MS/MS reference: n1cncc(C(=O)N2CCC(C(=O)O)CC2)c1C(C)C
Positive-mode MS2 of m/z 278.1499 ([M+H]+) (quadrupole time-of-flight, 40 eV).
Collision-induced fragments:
149.0711 | 999 C8H9N2O+;
82.0654 | 512 C5H8N+;
94.0652 | 484 C6H8N+;
151.0864 | 436 C8H11N2O+;
124.0759 | 347 C7H10NO+;
121.0764 | 319 C7H9N2+;
112.0761 | 312 C6H10NO+;
130.0866 | 289 C6H12NO2+;
123.0917 | 286 C7H11N2+;
96.0805 | 228 C6H10N+;
128.0711 | 213 C6H10NO2+;
84.0815 | 168 C5H10N+;
250.1545 | 130 C13H20N3O2+;
131.0607 | 100 C8H7N2+;
79.0543 | 99 C6H7+;
104.0495 | 99 C7H6N+;
122.0593 | 92 C7H8NO+;
77.0390 | 91 C6H5+;
134.0608 | 89 C8H8NO+
